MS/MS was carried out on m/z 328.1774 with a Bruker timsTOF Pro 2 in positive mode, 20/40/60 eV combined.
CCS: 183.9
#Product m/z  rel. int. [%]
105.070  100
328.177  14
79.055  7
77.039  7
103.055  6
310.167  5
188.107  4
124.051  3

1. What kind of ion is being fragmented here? [M+H]+
2. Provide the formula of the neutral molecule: C17H21N5O2
3. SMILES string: CCn1ncc(C(=O)NC2CCN(Cc3ccc(C)cc3)C2=O)n1
